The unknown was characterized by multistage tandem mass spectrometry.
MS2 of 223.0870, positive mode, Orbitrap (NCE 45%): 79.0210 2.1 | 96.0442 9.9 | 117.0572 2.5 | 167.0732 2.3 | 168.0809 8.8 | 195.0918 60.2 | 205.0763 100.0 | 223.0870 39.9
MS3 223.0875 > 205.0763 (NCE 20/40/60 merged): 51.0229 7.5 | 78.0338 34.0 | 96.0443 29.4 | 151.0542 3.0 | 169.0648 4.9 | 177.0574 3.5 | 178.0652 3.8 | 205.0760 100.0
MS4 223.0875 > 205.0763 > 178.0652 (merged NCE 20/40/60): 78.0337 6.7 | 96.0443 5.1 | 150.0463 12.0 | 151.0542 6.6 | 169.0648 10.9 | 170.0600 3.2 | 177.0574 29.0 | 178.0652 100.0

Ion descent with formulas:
C14H11N2O+ -(H2O)-> C14H9N2+ -(CHN)-> C13H8N+
ADDUCT: [M+H]+
FORMULA: C14H10N2O
SMILES: O=C1Nc2ccccc2C1=Cc1ccccn1
